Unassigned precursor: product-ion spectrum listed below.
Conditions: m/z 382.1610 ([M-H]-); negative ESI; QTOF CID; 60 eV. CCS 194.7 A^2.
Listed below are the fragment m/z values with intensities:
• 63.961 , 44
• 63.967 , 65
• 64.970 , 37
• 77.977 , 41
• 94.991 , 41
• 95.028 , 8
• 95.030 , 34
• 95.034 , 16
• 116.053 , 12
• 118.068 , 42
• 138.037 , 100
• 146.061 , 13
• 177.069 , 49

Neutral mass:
383.1679
Looking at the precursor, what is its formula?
C18H25FN3O3S-
Exercise: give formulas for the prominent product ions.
95.030 C6H4F-, 94.991 H3N2O2S-, 77.977 CH2O2S-, 64.970 HO2S-, 63.961 O2S-
Looking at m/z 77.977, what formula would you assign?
CH2O2S-
Loss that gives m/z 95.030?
C12H21N3O3S
What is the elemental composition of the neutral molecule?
C18H26FN3O3S
Total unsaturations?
7
functional_groups:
amide, sulfonamide, benzene ring, piperidine, aryl fluoride
Structure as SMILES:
CC1CCCCN1S(=O)(=O)NC1CCN(C(=O)c2ccccc2F)CC1
